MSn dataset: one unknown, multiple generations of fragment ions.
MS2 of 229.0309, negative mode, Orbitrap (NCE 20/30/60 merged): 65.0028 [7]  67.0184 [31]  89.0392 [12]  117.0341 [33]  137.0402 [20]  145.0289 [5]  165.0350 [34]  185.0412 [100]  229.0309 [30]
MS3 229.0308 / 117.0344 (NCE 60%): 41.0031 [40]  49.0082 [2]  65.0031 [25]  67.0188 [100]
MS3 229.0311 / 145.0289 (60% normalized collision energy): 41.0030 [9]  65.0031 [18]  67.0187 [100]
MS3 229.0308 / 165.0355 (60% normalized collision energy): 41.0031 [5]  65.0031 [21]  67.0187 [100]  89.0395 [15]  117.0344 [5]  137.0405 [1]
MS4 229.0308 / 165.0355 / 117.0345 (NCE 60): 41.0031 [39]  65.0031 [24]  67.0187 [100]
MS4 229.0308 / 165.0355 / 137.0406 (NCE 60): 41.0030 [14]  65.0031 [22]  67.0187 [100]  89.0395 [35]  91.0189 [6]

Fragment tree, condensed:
C10H7F2O4-, minus C2H2F2O3 gives C8H5O-
C10H7F2O4-, minus CH2F2O2 gives C9H5O2-
C10H7F2O4-, minus CHFO2 gives C9H6FO2-, minus CHFO gives C8H5O-
C10H7F2O4-, minus CHFO2 gives C9H6FO2-, minus CO gives C8H6FO-
Question: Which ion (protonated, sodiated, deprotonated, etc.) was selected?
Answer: [M-H]-
Question: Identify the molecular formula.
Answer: C10H8F2O4
Question: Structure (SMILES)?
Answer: O=C(O)C1Cc2ccc(OC(F)F)cc2O1
